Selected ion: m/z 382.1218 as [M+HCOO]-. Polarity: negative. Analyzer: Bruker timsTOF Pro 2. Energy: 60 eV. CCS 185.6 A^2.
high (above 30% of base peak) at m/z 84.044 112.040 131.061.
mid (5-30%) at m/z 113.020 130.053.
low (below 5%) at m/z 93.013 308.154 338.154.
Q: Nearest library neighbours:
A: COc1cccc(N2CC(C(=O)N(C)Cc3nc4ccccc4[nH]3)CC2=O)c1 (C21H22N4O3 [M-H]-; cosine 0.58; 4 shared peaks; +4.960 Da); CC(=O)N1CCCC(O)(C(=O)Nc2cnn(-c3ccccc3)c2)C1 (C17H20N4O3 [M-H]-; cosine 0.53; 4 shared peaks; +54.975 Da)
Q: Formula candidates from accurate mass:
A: C13H22Cl2FN5 (-0.1 ppm), C16H17F2N3O3 (-0.6 ppm), C19H16FN3O2 (+2.8 ppm), C13H24ClF4NS (-5.4 ppm); 62 CHNOPSFCl formulas within 10 ppm
Q: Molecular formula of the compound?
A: C16H17F2N3O3
Q: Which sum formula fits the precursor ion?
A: C17H18F2N3O5-
Q: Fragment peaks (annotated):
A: 112.040 C5H6NO2-, 84.044 C4H6NO-
Q: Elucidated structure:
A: CNC(=O)C1CC(=O)N(C2CN(C(=O)c3ccc(F)cc3F)C2)C1
Q: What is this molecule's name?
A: 1-[1-(2,4-difluorobenzoyl)azetidin-3-yl]-N-methyl-5-oxopyrrolidine-3-carboxamide
